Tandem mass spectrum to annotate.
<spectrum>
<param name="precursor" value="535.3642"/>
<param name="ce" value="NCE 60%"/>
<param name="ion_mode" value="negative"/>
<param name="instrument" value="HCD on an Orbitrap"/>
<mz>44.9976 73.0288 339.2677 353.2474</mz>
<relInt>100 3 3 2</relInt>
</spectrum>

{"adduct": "[M+HCOO]-", "formula": "C30H50O5", "class": "Lipids and lipid-like molecules > Prenol lipids", "name": "Alisol A", "smiles": "C1CC2(C)C(C(O)CC3=C(C(C)CC(O)C(O)C(C)(C)O)CCC32C)C2(C)CCC(=O)C(C)(C)C12", "main_genus": "Alisma"}
